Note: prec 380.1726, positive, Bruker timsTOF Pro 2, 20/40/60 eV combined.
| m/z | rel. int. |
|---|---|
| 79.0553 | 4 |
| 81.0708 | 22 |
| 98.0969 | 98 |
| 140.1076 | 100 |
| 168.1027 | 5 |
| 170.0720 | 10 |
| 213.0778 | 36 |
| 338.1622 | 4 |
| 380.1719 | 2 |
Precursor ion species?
[M+H]+
Formula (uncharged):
C20H21N5O3
Give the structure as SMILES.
n1cccnc1Oc1ccc(-c2noc(C(NC(C)=O)C3CCCC3)n2)cc1
